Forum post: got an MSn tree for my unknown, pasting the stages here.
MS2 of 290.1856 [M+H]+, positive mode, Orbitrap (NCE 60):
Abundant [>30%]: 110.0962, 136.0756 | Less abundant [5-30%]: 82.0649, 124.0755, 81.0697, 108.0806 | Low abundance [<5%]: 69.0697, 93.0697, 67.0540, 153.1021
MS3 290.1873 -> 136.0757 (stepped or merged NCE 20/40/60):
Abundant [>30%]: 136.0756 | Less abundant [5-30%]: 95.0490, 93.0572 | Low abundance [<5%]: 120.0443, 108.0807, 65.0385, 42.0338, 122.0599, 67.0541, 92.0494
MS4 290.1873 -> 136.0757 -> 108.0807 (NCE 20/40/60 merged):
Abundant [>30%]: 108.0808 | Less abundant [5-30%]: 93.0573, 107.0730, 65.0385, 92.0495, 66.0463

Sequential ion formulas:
C16H24N3O2+ -(C8H14N2O)-> C8H10NO+ -(CO)-> C7H10N+
Assigned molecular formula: C16H23N3O2. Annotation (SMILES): COc1cc(CCNC(=O)C23CCCC2NCC3)ccn1.
